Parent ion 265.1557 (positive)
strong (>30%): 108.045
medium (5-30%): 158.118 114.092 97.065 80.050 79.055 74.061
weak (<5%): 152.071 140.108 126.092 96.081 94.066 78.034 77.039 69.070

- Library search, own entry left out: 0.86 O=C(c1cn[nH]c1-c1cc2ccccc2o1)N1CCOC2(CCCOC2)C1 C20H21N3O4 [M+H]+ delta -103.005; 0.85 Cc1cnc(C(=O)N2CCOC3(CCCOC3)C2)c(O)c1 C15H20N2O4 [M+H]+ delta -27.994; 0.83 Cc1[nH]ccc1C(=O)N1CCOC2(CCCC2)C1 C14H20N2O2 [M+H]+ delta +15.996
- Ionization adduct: [M+H]+
- Neutral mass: 264.1474
- Best-fit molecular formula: C14H20N2O3
- Predicted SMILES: Cc1cc[nH]c1C(=O)N1CCOC2(CCCOC2)C1
- Instrument: Bruker timsTOF Pro 2
- Which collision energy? 40 eV
- CCS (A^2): 156.2
